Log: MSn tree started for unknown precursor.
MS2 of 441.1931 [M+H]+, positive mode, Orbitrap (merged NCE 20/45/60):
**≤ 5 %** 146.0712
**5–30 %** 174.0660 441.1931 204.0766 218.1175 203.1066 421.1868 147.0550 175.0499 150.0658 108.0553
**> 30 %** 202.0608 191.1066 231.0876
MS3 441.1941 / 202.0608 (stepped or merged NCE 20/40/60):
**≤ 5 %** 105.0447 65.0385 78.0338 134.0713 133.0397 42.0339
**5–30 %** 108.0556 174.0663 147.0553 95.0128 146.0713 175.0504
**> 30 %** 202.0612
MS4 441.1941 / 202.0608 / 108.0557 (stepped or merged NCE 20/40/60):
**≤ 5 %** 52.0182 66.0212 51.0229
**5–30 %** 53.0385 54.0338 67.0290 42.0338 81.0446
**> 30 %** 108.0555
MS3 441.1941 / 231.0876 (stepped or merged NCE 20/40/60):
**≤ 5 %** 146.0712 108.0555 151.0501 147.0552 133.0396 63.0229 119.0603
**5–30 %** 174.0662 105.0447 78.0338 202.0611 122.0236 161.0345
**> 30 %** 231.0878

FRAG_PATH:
C23H26FN4O4+, minus C13H18FNO2 gives C10H8N3O2+
C23H26FN4O4+, minus C12H15FO2 gives C11H11N4O2+
Formula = C23H25FN4O4
Smiles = COc1cc(OC)cc(C2(F)CCN(C(=O)c3ccc(=O)n(-c4cnn(C)c4)c3)CC2)c1
